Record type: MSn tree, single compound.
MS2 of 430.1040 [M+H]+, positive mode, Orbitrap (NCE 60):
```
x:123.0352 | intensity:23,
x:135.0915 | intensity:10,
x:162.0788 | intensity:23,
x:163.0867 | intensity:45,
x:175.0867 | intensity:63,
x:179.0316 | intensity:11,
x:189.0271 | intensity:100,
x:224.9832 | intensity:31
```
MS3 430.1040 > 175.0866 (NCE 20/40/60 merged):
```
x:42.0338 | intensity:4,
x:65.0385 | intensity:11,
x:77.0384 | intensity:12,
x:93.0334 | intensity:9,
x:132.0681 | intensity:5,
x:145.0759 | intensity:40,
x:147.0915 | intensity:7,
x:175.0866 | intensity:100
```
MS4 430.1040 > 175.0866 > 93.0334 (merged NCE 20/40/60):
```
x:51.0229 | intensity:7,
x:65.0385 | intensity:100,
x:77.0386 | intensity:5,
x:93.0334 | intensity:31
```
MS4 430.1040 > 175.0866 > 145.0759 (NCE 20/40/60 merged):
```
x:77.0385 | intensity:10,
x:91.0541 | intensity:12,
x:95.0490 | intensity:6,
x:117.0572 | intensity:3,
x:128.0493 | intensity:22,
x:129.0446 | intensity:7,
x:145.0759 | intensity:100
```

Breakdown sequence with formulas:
C18H19F3N3O4S+ -(C8H8F3NO3S)-> C10H11N2O+ -(C4H6N2)-> C6H5O+
C18H19F3N3O4S+ -(C8H8F3NO3S)-> C10H11N2O+ -(CH2O)-> C9H9N2+
1. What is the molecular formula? C18H18F3N3O4S
2. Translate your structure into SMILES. Cc1nn(CCNS(=O)(=O)c2ccc(OC(F)(F)F)cc2)c(C)c1-c1ccco1
